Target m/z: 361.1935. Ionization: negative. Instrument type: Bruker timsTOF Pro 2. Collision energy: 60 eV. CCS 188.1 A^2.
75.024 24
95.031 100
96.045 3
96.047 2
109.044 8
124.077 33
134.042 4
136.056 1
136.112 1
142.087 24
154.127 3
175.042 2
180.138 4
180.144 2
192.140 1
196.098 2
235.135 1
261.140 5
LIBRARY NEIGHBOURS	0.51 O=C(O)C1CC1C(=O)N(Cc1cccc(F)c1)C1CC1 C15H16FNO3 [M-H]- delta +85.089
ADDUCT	[M-H]-
CANDIDATE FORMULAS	C20H27FN2O3 (+0.6 ppm), C21H31O3P (-0.8 ppm), C18H24F2N6 (-6.3 ppm); 40 CHNOPSFCl formulas within 10 ppm
FORMULA	C20H27FN2O3
RDBE	8
SMILES	O=C(O)C1CCC(NC(=O)C2CCCN(Cc3cccc(F)c3)C2)CC1
NAME	4-{1-[(3-fluorophenyl)methyl]piperidine-3-amido}cyclohexane-1-carboxylic acid
